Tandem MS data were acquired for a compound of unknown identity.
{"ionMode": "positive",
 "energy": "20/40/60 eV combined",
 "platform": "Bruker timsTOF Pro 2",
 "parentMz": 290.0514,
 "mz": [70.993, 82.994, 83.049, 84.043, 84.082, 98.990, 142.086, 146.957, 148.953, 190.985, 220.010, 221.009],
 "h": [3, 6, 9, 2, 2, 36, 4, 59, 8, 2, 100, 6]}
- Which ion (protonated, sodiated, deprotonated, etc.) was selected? [M+H]+
- What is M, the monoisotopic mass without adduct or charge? 289.0442
- Precursor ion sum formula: C11H16NO4S2+
- Formula: C11H15NO4S2
- Hydrogen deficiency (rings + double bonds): 5
- Functional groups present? sulfonamide, morpholine, thiophene
- Best-matching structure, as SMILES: O=S(=O)(c1cccs1)N1CCOC2(CCOC2)C1
